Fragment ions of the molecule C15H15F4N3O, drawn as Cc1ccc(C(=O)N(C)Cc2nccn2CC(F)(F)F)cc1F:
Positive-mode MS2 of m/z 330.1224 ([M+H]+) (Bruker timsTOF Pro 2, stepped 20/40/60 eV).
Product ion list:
abundant:
109.0452 [C7H6F+]	137.0402 [C8H6FO+]	163.0483 [C6H6F3N2+]	330.1229 [C15H16F4N3O+]
less abundant:
83.0291
